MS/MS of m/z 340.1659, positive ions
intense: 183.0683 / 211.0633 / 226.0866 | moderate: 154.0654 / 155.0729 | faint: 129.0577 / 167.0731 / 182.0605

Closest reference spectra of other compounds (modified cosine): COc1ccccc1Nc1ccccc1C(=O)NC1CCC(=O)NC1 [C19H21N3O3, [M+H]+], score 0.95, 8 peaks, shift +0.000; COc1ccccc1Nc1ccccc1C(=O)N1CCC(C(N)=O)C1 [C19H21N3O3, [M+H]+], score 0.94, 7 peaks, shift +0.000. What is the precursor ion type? [M+H]+. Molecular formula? C19H21N3O3. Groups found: amide, lactam, methoxy, aniline nitrogen, benzene ring. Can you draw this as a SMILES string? COc1ccccc1Nc1ccccc1C(=O)NC1CCN(C)C1=O. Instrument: Bruker timsTOF Pro 2. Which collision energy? stepped 20/40/60 eV. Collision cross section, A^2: 178.6.
